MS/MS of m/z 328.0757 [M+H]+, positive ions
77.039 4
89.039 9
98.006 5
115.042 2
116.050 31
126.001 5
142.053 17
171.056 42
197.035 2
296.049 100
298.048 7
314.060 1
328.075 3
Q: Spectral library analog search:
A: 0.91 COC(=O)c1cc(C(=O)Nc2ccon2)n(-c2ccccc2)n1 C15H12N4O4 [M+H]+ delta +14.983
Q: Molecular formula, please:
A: C16H13N3O3S
Q: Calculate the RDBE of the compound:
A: 12
Q: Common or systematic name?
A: methyl 1-phenyl-5-[(thiophen-3-yl)carbamoyl]-1H-pyrazole-3-carboxylate
Q: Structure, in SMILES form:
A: n1(-c2ccccc2)nc(C(=O)OC)cc1C(=O)Nc1ccsc1
Q: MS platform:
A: Bruker timsTOF Pro 2
Q: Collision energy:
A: stepped 20/40/60 eV
Q: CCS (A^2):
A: 177.7
